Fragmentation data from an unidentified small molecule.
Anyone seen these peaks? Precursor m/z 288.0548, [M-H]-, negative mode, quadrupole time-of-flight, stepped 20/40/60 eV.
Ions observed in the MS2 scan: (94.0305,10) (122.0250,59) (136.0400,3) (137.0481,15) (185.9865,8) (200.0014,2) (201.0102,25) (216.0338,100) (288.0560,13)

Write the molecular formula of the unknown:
C11H15NO6S
Identify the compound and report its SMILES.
c1(S(=O)(=O)NCCC(=O)O)ccc(OC)c(OC)c1
Title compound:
3-(3,4-dimethoxybenzenesulfonamido)propanoic acid
